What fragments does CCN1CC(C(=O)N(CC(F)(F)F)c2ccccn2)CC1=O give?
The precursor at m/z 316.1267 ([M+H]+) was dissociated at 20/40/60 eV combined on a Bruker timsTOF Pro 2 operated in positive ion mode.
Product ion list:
72.0445:2[C3H6NO+] 78.0341:7[C5H4N+] 84.0447:20[C4H6NO+] 94.0291:3[C5H4NO+] 107.0608:6[C6H7N2+] 112.0398:7[C5H6NO2+] 112.0760:26[C6H10NO+] 136.0373:9[C5H5F3N+] 137.0495:5[C7H6FN2+] 140.0710:42[C7H10NO2+] 157.0576:11[C7H7F2N2+] 177.0639:100[C7H8F3N2+] 189.0639:4[C8H8F3N2+] 221.0900:3[C9H12F3N2O+] 228.0632:2[C11H9F3NO+] 231.0743:15[C10H10F3N2O+] 243.0740:3[C11H10F3N2O+] 259.0696:16[C11H10F3N2O2+] 316.1269:29[C14H17F3N3O2+]
CCS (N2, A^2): 166.4
